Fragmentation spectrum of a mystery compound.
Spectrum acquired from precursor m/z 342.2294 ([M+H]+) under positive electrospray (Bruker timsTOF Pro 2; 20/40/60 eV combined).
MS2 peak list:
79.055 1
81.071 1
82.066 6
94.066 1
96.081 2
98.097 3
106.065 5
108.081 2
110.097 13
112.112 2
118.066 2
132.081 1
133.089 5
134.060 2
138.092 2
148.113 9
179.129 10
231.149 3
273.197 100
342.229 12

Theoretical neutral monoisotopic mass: 341.2216
Looking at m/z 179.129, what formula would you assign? C9H15N4+
Which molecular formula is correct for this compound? C19H27N5O
Equivalents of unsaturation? 9
Groups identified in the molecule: amide; tertiary amine; benzene ring; piperidine
Report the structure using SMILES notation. c1cn(CC2CCN(CC(=O)Nc3ccccc3C(C)C)CC2)nn1
